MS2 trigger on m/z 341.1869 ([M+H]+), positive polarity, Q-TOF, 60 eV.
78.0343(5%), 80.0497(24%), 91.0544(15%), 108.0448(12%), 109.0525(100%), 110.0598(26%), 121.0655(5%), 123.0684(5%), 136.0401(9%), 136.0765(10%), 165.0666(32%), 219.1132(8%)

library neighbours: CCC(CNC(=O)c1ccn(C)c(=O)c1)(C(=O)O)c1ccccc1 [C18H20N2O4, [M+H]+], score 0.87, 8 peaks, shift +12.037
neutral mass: 340.1787
formula: C20H24N2O3
precursor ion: C20H25N2O3+
diagnostic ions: 91.0544 = benzyl/tropylium
groups: amide, methoxy, benzene ring, pyridine, piperidine
smiles: C1CN(C(=O)c2ccn(C)c(=O)c2)CCC1Cc1ccccc1OC
name: 4-{4-[(2-methoxyphenyl)methyl]piperidine-1-carbonyl}-1-methyl-1,2-dihydropyridin-2-one
